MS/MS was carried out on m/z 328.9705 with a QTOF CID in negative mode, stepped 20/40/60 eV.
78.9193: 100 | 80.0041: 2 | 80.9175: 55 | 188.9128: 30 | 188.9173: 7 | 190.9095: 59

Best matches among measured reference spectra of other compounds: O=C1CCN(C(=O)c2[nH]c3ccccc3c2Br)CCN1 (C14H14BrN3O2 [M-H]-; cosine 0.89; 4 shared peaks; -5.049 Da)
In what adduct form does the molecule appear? [M-H]-
Formula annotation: C12H12BrClN2O2
SMILES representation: CC(=O)N1CC(NC(=O)c2cccc(Br)c2Cl)C1
Structure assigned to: N-(1-acetylazetidin-3-yl)-3-bromo-2-chlorobenzamide
